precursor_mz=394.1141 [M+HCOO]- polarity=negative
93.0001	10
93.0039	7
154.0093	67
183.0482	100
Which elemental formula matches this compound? C18H20FNO3S
Which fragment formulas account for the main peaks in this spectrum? 183.0482 C9H11O2S-
Molecular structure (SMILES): CCS(=O)(=O)c1cccc(CC(=O)NCc2ccc(C)c(F)c2)c1
Instrument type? Bruker timsTOF Pro 2
Collision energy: 40 eV
CCS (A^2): 186.9
